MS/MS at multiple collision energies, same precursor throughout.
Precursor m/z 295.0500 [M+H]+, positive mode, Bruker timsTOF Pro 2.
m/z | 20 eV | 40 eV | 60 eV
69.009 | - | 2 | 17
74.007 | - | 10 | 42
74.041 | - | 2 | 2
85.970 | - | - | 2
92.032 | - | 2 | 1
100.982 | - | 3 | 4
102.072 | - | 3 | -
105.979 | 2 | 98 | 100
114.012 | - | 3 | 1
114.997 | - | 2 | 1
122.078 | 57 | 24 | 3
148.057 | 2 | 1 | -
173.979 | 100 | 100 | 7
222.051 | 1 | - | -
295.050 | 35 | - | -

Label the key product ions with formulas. 173.979 C4H4N3OS2+; 122.078 C5H10F2N+. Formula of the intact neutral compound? C9H12F2N4OS2. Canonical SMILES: CSc1nsc(NC(=O)N(CC(F)F)C2CC2)n1.
